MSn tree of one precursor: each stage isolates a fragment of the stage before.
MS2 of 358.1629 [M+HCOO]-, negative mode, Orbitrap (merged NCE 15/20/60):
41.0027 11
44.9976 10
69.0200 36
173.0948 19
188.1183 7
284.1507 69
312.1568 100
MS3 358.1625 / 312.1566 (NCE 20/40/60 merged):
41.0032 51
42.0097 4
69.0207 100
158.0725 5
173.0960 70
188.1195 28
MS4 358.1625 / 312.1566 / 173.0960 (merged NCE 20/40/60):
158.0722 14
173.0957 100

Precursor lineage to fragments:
C16H20N7O3-, minus CH2O2 gives C15H18N7O-, minus C5H7N4O gives C10H11N3-
Formula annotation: C15H19N7O
Which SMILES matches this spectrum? c1c(NC(=O)CCn2cnnn2)ccc2c1nc(C(C)C)n2C
